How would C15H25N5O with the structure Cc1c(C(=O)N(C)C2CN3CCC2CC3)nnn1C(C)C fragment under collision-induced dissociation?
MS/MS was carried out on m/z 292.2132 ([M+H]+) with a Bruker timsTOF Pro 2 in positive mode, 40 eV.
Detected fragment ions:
ms2 = [(79.054, 9), (80.051, 5), (81.070, 20), (82.066, 33), (84.081, 6), (94.065, 4), (95.073, 3), (96.045, 5), (96.081, 9), (108.081, 11), (110.097, 100), (122.097, 3), (124.076, 3), (134.097, 3), (139.124, 6), (152.082, 3), (153.103, 24), (165.114, 4), (250.167, 25), (292.214, 7)]
